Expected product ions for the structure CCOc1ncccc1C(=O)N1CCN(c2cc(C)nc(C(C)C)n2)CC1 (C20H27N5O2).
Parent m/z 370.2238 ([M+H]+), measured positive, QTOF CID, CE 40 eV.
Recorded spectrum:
peak_mz=70.065 | i=3 | annotation=C4H8N+; peak_mz=122.024 | i=26 | annotation=C6H4NO2+;
peak_mz=150.056 | i=58 | annotation=C8H8NO2+; peak_mz=164.118 | i=2 | annotation=C9H14N3+;
peak_mz=165.066 | i=2 | annotation=C8H9N2O2+; peak_mz=178.134 | i=9 | annotation=C10H16N3+;
peak_mz=191.082 | i=12 | annotation=C10H11N2O2+; peak_mz=205.145 | i=2 | annotation=C11H17N4+;
peak_mz=219.114 | i=16 | annotation=C12H15N2O2+; peak_mz=221.177 | i=100 | annotation=C12H21N4+;
peak_mz=342.193 | i=13 | annotation=C18H24N5O2+; peak_mz=370.224 | i=30 | annotation=C20H28N5O2+
